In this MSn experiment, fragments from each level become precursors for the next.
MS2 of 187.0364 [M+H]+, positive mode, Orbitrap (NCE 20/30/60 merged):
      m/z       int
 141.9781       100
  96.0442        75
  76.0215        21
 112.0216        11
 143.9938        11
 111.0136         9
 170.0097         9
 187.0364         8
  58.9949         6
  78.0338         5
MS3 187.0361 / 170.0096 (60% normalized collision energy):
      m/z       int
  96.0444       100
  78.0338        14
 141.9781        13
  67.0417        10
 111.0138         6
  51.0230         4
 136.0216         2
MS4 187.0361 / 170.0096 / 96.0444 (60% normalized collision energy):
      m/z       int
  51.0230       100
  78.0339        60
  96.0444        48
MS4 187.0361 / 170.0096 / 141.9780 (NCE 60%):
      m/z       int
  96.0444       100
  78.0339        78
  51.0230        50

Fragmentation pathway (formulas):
C7H11N2S2+, minus H3N gives C7H8NS2+, minus C2H4 gives C5H4NS2+
Formula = C7H10N2S2
Smiles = NCCSSc1ccccn1
